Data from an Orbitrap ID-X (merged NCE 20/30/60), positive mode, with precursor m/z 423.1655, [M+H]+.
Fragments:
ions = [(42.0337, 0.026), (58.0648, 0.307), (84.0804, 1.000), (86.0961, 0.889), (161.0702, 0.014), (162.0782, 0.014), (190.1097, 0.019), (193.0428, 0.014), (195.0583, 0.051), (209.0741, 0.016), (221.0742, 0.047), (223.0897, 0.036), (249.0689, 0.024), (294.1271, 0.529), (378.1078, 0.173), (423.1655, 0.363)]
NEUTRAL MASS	422.1588
PRECURSOR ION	C20H25F2N4O2S+
FRAGMENTS	378.1078 C18H18F2N3O2S+, 294.1271 C14H20N3O2S+, 223.0897 C11H15N2OS+, 221.0742 C11H13N2OS+, 195.0583 C9H11N2OS+, 86.0961 C5H12N+, 84.0804 C5H10N+, 58.0648 C3H8N+
NEUTRAL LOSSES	C2H7N (dimethylamine or ethylamine) to 378.1078
DIAGNOSTIC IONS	58.0648 = dimethyliminium
FORMULA	C20H24F2N4O2S
RDBE	10
GROUPS	amide; tertiary amine; thioether; benzene ring; pyrimidine; aryl fluoride
SMILES	CN(C)CCCn1c2c(c(SCC(=O)Nc3ccc(F)cc3F)nc1=O)CCC2
